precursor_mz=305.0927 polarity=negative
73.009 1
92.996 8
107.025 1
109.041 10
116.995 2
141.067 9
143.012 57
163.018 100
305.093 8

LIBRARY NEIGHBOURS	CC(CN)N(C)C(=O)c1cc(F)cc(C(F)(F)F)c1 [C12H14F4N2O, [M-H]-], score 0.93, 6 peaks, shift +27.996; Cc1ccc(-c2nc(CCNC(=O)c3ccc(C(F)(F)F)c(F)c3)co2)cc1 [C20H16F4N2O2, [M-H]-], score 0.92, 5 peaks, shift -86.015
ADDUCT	[M-H]-
CANDIDATE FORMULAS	C15H18ClF3O (+0.5 ppm), C16H16F2N2S (-0.8 ppm), C13H14F4N2O2 (+2.7 ppm); 52 CHNOPSFCl formulas within 10 ppm
FORMULA	C13H14F4N2O2
FRAGMENTS	163.018 C7H3F4-; 143.012 C7H2F3-; 109.041 C5H5N2O-
SMILES	COC1CNCC1NC(=O)c1cccc(C(F)(F)F)c1F
INSTRUMENT	Bruker timsTOF Pro 2
COLLISION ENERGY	stepped 20/40/60 eV
CCS	164.8
